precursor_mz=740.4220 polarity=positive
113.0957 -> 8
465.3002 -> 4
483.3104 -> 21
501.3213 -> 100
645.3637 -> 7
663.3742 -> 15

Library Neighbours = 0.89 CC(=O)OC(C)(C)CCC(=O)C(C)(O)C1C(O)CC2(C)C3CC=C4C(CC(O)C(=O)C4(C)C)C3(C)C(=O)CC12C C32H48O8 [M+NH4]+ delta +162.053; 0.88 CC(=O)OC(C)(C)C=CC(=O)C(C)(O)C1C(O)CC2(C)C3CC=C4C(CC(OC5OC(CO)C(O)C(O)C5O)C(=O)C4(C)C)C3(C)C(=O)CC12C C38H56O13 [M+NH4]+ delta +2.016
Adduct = [M+NH4]+
Formula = C38H58O13
Class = Steroidal glycosides
Smiles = CC(=O)OC(C)(C)CCC(=O)C(C)(O)C1C(O)CC2(C)C3CC=C4C(CC(OC5OC(CO)C(O)C(O)C5O)C(=O)C4(C)C)C3(C)C(=O)CC12C
Name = Arvenin II
Main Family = Cucurbitaceae
Instrument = Orbitrap ID-X
Collision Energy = 15% (normalized)
